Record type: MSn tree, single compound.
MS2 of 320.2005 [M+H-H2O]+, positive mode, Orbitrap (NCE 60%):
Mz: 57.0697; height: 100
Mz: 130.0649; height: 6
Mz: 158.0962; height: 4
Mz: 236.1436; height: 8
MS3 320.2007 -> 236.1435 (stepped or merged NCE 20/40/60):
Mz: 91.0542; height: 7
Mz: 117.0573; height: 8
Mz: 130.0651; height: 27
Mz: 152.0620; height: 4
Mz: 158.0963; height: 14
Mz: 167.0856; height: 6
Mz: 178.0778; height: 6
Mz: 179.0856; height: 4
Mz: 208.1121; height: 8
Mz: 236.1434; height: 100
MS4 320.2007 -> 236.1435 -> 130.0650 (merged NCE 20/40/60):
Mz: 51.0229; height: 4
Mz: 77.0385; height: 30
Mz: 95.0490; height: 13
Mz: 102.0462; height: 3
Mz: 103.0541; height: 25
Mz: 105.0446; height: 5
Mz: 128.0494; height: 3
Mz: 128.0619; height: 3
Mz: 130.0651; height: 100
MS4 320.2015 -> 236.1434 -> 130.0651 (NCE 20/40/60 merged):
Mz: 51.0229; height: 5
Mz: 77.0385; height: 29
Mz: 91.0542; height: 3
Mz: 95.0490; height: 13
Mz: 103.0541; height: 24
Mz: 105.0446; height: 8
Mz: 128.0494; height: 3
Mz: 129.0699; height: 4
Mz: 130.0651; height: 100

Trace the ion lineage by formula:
C22H26NO+ -(C5H8O)-> C17H18N+
{"formula": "C22H27NO2", "smiles": "CC(C)(C)C(=O)N1CCCC1C(O)(c1ccccc1)c1ccccc1"}
